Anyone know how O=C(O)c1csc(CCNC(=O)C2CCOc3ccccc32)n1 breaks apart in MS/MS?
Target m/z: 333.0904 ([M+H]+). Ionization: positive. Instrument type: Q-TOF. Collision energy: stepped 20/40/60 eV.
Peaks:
# Ion m/z,Abund
103.055,0.05
105.071,0.40
110.007,0.09
126.002,0.10
133.066,0.75
138.002,1.00
156.012,0.65
173.039,0.16
178.087,0.05
287.086,0.05
315.080,0.11
333.091,0.34
